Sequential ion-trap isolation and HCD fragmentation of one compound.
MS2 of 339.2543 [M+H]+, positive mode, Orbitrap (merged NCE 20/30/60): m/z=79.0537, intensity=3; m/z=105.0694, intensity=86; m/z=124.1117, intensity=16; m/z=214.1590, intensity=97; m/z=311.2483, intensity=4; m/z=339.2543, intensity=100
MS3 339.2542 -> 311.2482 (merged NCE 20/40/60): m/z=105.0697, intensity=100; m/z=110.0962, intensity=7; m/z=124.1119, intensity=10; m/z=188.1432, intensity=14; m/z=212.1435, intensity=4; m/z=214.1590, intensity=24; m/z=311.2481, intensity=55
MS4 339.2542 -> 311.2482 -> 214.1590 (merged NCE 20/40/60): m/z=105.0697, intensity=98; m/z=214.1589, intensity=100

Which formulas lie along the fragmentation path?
C21H31N4+ -(N2)-> C21H31N2+ -(C6H11N)-> C15H20N+
formula: C21H30N4
smiles: c1(C(C)(C)C)cn(C2CC3CCC(C2)N3CCc2ccccc2)nn1
